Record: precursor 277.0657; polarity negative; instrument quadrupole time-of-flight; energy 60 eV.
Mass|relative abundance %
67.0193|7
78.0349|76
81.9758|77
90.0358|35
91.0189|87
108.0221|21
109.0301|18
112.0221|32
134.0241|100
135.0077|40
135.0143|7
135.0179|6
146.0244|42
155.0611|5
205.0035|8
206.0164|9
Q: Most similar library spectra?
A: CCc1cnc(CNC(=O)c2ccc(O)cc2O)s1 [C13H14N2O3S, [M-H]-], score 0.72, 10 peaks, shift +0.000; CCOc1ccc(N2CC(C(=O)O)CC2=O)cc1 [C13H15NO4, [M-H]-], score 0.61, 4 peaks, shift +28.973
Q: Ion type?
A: [M-H]-
Q: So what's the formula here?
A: C13H14N2O3S
Q: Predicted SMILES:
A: Cc1nc(CNC(=O)c2ccc(O)cc2O)sc1C
